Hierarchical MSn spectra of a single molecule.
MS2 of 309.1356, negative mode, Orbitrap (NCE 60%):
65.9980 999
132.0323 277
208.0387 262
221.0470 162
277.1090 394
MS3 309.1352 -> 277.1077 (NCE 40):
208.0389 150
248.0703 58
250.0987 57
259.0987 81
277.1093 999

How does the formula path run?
C17H17N4O2- -(CH4O)-> C16H13N4O-
Precursor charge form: [M-H]-. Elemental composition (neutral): C17H18N4O2. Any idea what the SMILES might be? COC(=O)C(C#N)c1nc2ccccc2nc1N1CCCCC1.
